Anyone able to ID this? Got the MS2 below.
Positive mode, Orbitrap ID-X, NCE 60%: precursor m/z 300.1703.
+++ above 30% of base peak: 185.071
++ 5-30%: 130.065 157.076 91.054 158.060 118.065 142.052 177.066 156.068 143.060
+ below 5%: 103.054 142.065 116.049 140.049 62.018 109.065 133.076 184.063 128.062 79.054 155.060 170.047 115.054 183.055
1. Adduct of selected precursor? [M+H]+
2. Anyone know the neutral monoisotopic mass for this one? 299.1634
3. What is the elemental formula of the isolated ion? C17H22N3O2+
4. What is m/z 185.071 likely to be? C11H9N2O+
5. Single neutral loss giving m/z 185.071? C6H13NO
6. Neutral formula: C17H21N3O2
7. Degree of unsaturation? 9
8. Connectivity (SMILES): Cc1ccccc1-n1cc(C(=O)NCC2CCCOC2)cn1
